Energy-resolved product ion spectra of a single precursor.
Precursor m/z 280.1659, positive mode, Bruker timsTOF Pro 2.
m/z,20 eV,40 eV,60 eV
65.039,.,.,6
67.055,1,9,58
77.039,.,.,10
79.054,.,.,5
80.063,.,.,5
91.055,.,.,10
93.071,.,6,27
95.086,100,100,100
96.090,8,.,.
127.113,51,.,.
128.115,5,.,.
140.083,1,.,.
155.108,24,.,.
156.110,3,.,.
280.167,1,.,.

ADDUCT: [M+H]+
FRAGMENTS: 155.108 C9H15O2+; 127.113 C8H15O+; 95.086 C7H11+; 93.071 C7H9+; 91.055 C7H7+; 77.039 C6H5+; 67.055 C5H7+
FORMULA: C14H21N3O3
SMILES: COCCC1(C(=O)Nc2nccn(C)c2=O)CCCC1
